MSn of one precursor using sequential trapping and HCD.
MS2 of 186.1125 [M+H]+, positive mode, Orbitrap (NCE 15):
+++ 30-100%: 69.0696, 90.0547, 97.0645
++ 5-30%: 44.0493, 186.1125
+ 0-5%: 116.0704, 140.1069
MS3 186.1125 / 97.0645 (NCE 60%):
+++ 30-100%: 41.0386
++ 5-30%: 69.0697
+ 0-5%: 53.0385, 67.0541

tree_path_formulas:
C9H16NO3+, minus C3H7NO2 gives C6H9O+
Predicted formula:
C9H15NO3
Compound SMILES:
CC(NC(=O)C1CCCC1)C(=O)O
Identified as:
2-(cyclopentylformamido)propanoic acid
